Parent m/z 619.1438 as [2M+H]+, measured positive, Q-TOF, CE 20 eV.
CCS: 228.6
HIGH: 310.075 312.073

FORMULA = C14H13ClFN3O2
